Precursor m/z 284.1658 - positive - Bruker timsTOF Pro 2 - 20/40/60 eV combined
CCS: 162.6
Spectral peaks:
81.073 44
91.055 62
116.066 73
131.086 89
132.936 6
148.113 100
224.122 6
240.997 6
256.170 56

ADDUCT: [M+H-H2O]+
PRECURSOR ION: C18H22NO2+
FRAGMENTS: 148.113 C10H14N+, 131.086 C10H11+, 91.055 C7H7+
FORMULA: C18H23NO3
SMILES: CCC(CNC(=O)C1CC=CCC1)(C(=O)O)c1ccccc1
